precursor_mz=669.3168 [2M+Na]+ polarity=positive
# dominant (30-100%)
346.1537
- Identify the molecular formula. C16H22FN3O3
- Instrument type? Bruker timsTOF Pro 2
- Which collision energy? 40 eV
- Collision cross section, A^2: 248.4
